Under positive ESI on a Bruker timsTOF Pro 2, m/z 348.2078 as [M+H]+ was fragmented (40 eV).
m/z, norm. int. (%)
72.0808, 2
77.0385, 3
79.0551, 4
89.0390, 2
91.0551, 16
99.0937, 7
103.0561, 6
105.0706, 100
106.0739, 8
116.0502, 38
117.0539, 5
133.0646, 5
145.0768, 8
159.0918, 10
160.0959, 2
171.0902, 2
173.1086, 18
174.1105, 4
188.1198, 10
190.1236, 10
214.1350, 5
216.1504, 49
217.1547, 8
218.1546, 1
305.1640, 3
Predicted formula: C22H25N3O
Any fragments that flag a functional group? 91.0551 = benzyl/tropylium
Structure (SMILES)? N#Cc1ccc(CN2CCCN(C(=O)CCc3ccccc3)CC2)cc1
